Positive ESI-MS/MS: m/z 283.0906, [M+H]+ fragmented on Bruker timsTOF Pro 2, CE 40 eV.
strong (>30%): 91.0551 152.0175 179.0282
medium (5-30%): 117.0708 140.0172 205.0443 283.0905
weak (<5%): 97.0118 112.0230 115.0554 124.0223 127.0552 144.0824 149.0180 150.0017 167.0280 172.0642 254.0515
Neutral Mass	282.0827
Precursor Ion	C16H15N2OS+
Fragments	205.0443 C10H9N2OS+, 179.0282 C8H7N2OS+, 91.0551 C7H7+
Diagnostic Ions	91.0551 = benzyl/tropylium
Formula	C16H14N2OS
Smiles	c1ccccc1C1CC1c1nc2sc(C)cc2c(=O)[nH]1
Name	6-methyl-2-[(1R,2R)-2-phenylcyclopropyl]-3H,4H-thieno[2,3-d]pyrimidin-4-one
